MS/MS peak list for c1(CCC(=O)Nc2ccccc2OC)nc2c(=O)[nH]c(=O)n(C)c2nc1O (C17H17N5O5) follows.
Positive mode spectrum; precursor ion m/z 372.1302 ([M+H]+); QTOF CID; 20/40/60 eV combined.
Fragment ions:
81.046|0.06
108.057|0.04
136.051|0.04
150.067|0.08
164.046|0.15
207.052|0.33
221.068|0.36
249.064|1.00
Ion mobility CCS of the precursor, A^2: 189.8
